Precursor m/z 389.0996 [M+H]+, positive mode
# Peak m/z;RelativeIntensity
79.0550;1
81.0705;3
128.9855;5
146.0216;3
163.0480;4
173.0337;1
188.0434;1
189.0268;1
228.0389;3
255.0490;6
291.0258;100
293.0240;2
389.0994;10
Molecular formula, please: C16H16ClF3N4O2
Formula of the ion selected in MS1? C16H17ClF3N4O2+
Assign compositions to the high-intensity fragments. 291.0258 C10H7ClF3N4O+; 255.0490 C10H6F3N4O+; 128.9855 C4H2ClN2O+; 81.0705 C6H9+
Canonical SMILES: O=c1c(Cl)c(NC2CCC(O)CC2)cnn1-c1ccc(C(F)(F)F)cn1
Instrument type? Bruker timsTOF Pro 2
CE: 40 eV
Collision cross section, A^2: 187.9
